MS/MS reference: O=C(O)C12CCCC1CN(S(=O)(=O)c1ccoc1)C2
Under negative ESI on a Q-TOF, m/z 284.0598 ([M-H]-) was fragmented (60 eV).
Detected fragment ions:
mz: 67.018 77.965 78.973 106.066 110.024 130.980 145.991
I(rel): 0.47 0.42 0.02 0.03 0.02 1.00 0.08
label: [C4H3O-] [NO2S-] [HNO2S-] [C7H8N-] [C5H4NO2-] [C4H3O3S-] [C4H4NO3S-]
